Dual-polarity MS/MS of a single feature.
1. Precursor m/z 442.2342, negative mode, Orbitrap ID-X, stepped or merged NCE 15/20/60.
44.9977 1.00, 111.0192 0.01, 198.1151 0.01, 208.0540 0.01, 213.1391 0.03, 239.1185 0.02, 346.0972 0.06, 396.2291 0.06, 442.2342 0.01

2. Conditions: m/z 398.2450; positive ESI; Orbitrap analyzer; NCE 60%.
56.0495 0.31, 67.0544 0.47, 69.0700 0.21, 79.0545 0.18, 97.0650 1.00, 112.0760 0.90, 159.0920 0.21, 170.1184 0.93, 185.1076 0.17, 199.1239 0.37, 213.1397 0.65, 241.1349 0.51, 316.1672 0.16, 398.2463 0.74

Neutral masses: 397.2360 from 442.2342 as [M+HCOO]-; 397.2377 from 398.2450 as [M+H]+.
{"formula": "C23H31N3O3", "fragments": "from the [M+H]+ precursor, 241.1349 C15H17N2O+, 213.1397 C14H17N2+, 170.1184 C9H16NO2+, 112.0760 C6H10NO+, 97.0650 C6H9O+", "smiles": "O=C(Cn1c(C2CCCCC2)nc2ccccc21)N1CCOC2(CCOCC2)C1"}
